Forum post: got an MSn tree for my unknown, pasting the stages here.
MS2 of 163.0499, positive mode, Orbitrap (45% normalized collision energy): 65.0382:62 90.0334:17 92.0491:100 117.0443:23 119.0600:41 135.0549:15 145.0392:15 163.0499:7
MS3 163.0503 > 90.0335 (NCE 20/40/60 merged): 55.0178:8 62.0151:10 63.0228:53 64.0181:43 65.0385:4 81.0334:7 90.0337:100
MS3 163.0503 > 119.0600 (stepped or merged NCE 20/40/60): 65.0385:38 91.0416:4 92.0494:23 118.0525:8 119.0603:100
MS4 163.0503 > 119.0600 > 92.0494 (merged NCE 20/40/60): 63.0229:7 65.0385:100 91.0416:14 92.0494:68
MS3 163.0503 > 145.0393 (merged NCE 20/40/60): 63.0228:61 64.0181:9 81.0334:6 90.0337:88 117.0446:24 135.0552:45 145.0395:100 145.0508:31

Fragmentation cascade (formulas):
C8H7N2O2+ -(CO2)-> C7H7N2+ -(CHN)-> C6H6N+
C8H7N2O2+ -(H2O)-> C8H5N2O+
1. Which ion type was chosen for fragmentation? [M+H]+
2. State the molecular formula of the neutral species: C8H6N2O2
3. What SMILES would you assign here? c12cn[nH]c1cccc2C(=O)O
4. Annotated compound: 1H-Indazole-4-carboxylic Acid
